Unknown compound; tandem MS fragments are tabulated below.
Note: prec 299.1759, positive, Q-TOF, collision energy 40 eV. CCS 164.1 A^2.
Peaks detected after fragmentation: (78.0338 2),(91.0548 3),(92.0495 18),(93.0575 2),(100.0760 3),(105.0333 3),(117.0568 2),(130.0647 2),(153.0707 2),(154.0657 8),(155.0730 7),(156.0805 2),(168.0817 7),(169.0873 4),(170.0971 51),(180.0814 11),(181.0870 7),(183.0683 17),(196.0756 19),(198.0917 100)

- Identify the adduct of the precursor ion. [M+H]+
- Neutral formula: C18H22N2O2
- Moieties: alcohol, tertiary amine, benzene ring, pyridine, pyrrolidine
- What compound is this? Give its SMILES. OCC1CCCN1Cc1cccc(OCc2ccccn2)c1
